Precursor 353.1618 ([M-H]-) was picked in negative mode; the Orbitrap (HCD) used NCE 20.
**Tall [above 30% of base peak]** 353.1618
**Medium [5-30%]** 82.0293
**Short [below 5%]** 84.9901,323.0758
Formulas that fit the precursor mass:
C19H22N4O3 (-0.3 ppm), C12H28ClN6O2P (-2.6 ppm), C19H25ClF2N2 (+4.6 ppm); 27 CHNOPSFCl formulas within 5 ppm
Chemical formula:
C19H22N4O3
Write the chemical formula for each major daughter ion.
82.0293 C4H4NO-
How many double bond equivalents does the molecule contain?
11
Assigned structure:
Cc1oncc1C(=O)Nc1ccc(NC(=O)C2CC23CCNCC3)cc1
